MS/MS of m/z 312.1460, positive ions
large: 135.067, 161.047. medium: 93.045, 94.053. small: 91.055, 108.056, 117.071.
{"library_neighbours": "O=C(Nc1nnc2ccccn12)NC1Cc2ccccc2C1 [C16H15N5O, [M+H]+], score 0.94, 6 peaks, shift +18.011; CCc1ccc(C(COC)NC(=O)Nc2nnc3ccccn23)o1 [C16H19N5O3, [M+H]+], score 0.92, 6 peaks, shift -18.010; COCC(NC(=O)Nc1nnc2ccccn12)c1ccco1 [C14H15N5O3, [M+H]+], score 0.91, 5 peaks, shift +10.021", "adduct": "[M+H]+", "formula": "C16H17N5O2", "fragments": "161.047 C7H5N4O+, 135.067 C6H7N4+, 91.055 C7H7+", "smiles": "O=C(Nc1nnc2ccccn12)NC(CO)Cc1ccccc1", "instrument": "Bruker timsTOF Pro 2", "collision_energy": "40 eV", "ccs": "173.2"}
